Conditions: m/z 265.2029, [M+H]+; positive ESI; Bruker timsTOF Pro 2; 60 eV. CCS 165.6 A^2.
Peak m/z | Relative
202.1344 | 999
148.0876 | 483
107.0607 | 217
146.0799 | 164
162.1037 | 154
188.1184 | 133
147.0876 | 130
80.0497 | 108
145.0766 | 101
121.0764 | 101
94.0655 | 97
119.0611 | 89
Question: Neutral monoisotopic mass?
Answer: 264.1950
Question: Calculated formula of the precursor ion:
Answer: C14H25N4O+
Question: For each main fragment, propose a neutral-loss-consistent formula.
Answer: 202.1344 C12H16N3+, 188.1184 C11H14N3+, 162.1037 C9H12N3+, 148.0876 C8H10N3+, 145.0766 C9H9N2+, 121.0764 C7H9N2+, 107.0607 C6H7N2+, 80.0497 C5H6N+
Question: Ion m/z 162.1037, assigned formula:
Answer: C9H12N3+
Question: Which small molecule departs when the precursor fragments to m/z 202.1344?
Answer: C2H9NO
Question: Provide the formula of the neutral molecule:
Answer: C14H24N4O
Question: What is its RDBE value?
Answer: 5
Question: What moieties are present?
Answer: methoxy, tertiary amine, aniline nitrogen, piperazine, pyrimidine
Question: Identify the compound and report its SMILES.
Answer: COCc1nc(C)cc(N2CCN(C)C(C)(C)C2)n1
Question: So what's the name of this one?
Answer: 2-(methoxymethyl)-4-methyl-6-(3,3,4-trimethylpiperazin-1-yl)pyrimidine
